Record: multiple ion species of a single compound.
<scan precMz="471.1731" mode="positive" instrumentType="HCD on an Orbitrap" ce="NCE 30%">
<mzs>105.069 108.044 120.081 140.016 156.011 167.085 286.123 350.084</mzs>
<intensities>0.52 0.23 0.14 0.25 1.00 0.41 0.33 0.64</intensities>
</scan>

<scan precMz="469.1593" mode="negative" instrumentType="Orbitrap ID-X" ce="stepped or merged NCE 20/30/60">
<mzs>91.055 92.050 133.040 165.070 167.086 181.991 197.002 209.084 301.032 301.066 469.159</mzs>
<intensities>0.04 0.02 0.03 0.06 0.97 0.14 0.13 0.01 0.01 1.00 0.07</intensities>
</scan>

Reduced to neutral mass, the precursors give 470.1658 from 471.1731 as [M+H]+, 470.1666 from 469.1593 as [M-H]-.
- Based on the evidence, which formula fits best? C28H26N2O3S
- Which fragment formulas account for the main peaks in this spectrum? from the [M-H]- precursor, 197.002 C7H5N2O3S-, 181.991 C7H4NO3S-, 91.055 C7H7-
- Molecular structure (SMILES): c1ccccc1C(C(=O)Nc1ccc(S(=O)(=O)NCCc2ccccc2)cc1)c1ccccc1
